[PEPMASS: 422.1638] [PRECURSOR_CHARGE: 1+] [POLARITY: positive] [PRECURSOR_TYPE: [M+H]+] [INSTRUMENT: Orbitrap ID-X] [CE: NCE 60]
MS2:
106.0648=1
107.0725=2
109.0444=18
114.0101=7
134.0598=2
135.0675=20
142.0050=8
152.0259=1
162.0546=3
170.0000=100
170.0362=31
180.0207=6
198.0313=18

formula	C21H25ClFN3O3
class	Phenol ethers / Aminophenyl ethers
smiles	CCOc1cc(N)c(Cl)cc1C(=O)NCC1CN(Cc2ccc(F)cc2)CCO1
name	Mosapride
